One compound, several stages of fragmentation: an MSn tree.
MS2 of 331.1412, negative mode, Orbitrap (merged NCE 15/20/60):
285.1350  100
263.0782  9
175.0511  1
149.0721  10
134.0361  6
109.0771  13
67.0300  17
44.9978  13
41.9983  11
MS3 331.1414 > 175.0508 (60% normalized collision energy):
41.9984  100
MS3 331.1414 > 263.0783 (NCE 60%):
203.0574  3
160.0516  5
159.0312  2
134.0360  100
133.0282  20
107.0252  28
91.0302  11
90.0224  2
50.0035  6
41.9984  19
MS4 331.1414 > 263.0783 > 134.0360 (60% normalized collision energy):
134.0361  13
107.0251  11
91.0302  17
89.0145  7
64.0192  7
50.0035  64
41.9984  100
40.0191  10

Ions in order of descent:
C16H19N4O4- -(C7H12N2O2)-> C9H7N2O2-
1. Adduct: [M+HCOO]-
2. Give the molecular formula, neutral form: C15H18N4O2
3. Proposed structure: c1cc(C)c(NC(=O)c2cnn(C(C)C)c2)cc1C(N)=O
